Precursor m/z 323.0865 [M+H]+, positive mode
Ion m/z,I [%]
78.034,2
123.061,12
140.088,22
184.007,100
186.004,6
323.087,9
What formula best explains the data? C15H15FN2O3S. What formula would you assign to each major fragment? 184.007 C7H6NO3S+; 140.088 C8H11FN+; 123.061 C8H8F+. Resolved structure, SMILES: O=C(CS(=O)(=O)c1ccccn1)NCCc1ccc(F)cc1. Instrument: Bruker timsTOF Pro 2. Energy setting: 20 eV. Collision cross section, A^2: 169.9.
